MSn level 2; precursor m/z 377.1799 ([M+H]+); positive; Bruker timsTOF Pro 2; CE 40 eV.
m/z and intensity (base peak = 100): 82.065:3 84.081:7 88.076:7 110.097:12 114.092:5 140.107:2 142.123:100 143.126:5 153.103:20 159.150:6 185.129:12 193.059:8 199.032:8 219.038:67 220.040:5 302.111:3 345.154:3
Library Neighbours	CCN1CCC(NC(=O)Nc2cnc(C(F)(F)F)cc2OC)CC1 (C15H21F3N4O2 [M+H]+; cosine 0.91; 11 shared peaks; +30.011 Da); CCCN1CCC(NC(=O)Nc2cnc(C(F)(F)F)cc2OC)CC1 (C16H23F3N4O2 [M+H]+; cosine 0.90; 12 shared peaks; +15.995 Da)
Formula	C16H23F3N4O3
Fragments	219.038 C8H6F3N2O2+, 193.059 C7H8F3N2O+, 185.129 C9H17N2O2+, 153.103 C8H13N2O+, 142.123 C8H16NO+, 110.097 C7H12N+, 88.076 C4H10NO+, 84.081 C5H10N+
Name	1-[4-methoxy-6-(trifluoromethyl)pyridin-3-yl]-3-[1-(2-methoxyethyl)piperidin-4-yl]urea
Smiles	C1CC(NC(=O)Nc2cnc(C(F)(F)F)cc2OC)CCN1CCOC
